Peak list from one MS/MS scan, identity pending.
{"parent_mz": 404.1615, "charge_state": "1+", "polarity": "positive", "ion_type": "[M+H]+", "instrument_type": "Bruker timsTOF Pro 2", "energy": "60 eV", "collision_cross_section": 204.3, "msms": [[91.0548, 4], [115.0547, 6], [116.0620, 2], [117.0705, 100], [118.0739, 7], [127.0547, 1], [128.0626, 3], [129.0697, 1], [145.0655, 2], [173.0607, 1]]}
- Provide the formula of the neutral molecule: C23H21N3O4
- Assigned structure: Cc1cc(C)c2c(=O)cc(C(=O)Nc3c(C)n(C)n(-c4ccccc4)c3=O)oc2c1
